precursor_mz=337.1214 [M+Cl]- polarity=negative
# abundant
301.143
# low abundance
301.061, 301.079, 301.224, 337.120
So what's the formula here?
C18H22O4
Natural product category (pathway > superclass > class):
Shikimates and Phenylpropanoids / Lignans
Output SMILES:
CC(Cc1ccc(O)c(O)c1)C(C)Cc1ccc(O)c(O)c1
What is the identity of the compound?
Masoprocol
Q: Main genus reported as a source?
Larrea
Instrument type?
Orbitrap ID-X
CE:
NCE 15
